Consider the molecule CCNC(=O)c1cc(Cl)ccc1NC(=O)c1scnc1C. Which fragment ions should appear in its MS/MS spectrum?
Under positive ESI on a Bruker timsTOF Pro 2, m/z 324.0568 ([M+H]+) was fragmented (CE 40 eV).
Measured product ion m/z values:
279.000   100, 179.986   95, 126.002   22, 123.996   9, 100.022   4, 98.007   3, 154.007   2
